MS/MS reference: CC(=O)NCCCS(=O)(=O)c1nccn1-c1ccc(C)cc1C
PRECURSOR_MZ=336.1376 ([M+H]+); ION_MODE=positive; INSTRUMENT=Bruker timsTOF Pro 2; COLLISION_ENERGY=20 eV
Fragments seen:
mz:100.076 int:352 <C5H10NO+>
mz:173.108 int:1000 <C11H13N2+>
mz:237.070 int:20 <C11H13N2O2S+>
mz:277.101 int:126 <C14H17N2O2S+>
mz:294.128 int:224 <C14H20N3O2S+>
mz:336.138 int:709 <C16H22N3O3S+>
Collision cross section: 174.7
